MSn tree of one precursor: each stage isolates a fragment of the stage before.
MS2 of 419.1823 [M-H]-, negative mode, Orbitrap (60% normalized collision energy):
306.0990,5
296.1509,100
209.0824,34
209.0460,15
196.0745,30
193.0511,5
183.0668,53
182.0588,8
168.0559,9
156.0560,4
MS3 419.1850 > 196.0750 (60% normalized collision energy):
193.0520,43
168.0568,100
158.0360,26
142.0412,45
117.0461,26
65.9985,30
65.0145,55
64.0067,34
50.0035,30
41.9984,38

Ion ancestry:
C22H23N6O3- -(C11H15N2O3)-> C11H8N4-
1. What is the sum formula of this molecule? C22H24N6O3
2. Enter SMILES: Nc1c(C(=O)NCc2ccco2)c2nc3ccccc3nc2n1CCN1CCOCC1
